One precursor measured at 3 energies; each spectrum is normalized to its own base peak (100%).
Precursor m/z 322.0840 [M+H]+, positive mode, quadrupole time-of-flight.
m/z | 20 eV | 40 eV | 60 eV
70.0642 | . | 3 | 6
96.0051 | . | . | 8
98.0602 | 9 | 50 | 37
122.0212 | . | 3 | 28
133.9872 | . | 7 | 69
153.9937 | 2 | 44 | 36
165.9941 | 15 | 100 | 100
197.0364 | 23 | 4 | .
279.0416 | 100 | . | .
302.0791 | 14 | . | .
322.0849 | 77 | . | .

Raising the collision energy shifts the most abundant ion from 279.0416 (C10H10F3N2O2S+) to 165.9941 (C5H3F3NS+).
1. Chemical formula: C12H14F3N3O2S
2. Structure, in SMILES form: CN1CC(C(=O)N(C)Cc2nc(C(F)(F)F)cs2)CC1=O
